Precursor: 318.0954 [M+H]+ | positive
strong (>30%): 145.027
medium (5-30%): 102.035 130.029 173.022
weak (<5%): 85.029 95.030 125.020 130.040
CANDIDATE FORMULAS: C10H24NO4PS2 (-1.0 ppm), C8H18F2N5O2PS (-1.8 ppm), C14H14F3NO4 (+2.0 ppm), C11H16ClN5O4 (-3.0 ppm), C9H17F2N3O5S (+7.6 ppm); 61 CHNOPSFCl formulas within 10 ppm
FORMULA: C14H14F3NO4
FRAGMENTS: 173.022 C8H4F3O+, 145.027 C7H4F3+
NAME: 2-{4-[2-(trifluoromethyl)benzoyl]morpholin-2-yl}acetic acid
SMILES: O=C(O)CC1CN(C(=O)c2ccccc2C(F)(F)F)CCO1
INSTRUMENT: Bruker timsTOF Pro 2
COLLISION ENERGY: 60 eV
CCS: 158.9
